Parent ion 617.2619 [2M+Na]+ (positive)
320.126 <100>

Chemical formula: C18H19NO3. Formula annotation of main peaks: 320.126 C18H19NNaO3+. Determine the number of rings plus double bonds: 10. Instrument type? Bruker timsTOF Pro 2. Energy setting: 20/40/60 eV combined. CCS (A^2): 250.8.
